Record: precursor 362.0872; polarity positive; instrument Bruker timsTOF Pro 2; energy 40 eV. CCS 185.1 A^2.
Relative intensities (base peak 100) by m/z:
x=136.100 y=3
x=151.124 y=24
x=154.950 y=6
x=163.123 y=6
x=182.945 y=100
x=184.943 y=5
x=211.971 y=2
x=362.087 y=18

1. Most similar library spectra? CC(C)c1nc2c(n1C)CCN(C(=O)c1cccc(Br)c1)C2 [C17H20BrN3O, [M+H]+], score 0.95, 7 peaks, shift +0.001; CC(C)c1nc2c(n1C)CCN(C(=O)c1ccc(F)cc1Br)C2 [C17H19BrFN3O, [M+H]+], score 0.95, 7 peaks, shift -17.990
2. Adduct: [M+H]+
3. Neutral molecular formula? C17H20BrN3O
4. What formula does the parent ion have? C17H21BrN3O+
5. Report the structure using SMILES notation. CC(C)c1nc2c(n1C)CCN(C(=O)c1ccc(Br)cc1)C2
